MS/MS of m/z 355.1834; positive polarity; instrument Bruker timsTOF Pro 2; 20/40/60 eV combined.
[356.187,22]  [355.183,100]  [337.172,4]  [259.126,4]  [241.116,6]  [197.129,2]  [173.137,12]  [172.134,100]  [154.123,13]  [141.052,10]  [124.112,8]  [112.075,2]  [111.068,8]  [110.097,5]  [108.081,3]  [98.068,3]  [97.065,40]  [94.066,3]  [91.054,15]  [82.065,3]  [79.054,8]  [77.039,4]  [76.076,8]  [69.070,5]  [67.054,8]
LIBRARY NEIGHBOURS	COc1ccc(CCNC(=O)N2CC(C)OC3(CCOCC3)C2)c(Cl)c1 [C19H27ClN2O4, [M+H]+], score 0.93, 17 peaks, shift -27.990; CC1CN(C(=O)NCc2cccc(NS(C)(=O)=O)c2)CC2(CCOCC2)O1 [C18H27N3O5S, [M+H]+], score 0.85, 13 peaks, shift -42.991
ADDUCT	[M+H]+
NEUTRAL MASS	354.1755
FORMULA	C18H24F2N2O3
DIAGNOSTIC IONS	91.054 = benzyl/tropylium
SMILES	CC1CN(C(=O)NC(c2ccccc2)C(F)F)CC2(CCOCC2)O1
NAME	N-(2,2-difluoro-1-phenylethyl)-2-methyl-1,9-dioxa-4-azaspiro[5.5]undecane-4-carboxamide
